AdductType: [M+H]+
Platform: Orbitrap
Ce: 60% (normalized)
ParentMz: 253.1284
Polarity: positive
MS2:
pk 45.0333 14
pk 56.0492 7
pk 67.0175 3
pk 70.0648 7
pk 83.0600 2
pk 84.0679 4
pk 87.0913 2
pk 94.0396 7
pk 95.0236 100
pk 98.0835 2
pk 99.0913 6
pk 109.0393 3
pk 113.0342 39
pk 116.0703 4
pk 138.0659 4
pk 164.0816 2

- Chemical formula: C11H16N4O3
- Assign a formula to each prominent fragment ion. 95.0236 C4H3N2O+; 94.0396 C4H4N3+; 70.0648 C4H8N+; 56.0492 C3H6N+; 45.0333 C2H5O+
- Write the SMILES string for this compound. COCC(=O)N1CCN(C(=O)c2ccn[nH]2)CC1
